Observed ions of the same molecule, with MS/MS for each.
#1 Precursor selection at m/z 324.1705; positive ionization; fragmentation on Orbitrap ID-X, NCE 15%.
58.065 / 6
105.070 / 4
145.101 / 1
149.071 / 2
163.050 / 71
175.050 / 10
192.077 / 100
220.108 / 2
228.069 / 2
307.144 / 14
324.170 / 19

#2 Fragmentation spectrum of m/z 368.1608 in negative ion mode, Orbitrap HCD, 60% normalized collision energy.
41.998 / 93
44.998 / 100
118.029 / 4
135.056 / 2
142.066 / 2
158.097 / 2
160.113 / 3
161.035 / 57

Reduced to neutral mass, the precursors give 323.1632 from 324.1705 as [M+H]+; 323.1626 from 368.1608 as [M+HCOO]-.
Elemental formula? C19H21N3O2. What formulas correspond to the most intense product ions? from the [M+H]+ precursor, 307.144 C19H19N2O2+; 192.077 C9H10N3O2+; 175.050 C9H7N2O2+; 163.050 C8H7N2O2+. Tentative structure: CC1(C)CN(C(=O)Nc2cccc(C(N)=O)c2)C1c1ccccc1.
